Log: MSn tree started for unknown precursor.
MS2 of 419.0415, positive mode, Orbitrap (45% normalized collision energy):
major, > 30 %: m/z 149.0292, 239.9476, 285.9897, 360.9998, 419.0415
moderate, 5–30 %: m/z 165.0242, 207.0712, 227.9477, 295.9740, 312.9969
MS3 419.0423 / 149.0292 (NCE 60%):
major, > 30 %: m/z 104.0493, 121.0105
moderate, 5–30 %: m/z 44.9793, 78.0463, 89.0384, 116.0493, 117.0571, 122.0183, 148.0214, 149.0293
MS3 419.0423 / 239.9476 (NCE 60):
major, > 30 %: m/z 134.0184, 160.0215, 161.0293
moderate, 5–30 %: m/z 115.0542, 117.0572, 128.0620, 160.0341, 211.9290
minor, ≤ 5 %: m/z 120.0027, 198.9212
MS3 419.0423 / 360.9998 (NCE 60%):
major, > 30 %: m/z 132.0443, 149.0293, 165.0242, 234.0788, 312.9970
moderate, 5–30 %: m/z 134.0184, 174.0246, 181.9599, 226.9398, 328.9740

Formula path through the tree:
C19H20BrN2O2S+, minus C3H6O gives C16H14BrN2OS+
adduct: [M+H]+
formula: C19H19BrN2O2S
smiles: COc1ccccc1N=c1scc(-c2ccc(Br)cc2)n1CCCO
name: 3-(4-(4-bromophenyl)-2-[(2-methoxyphenyl)imino]-1,3-thiazol-3(2H)-yl)-1-propanol
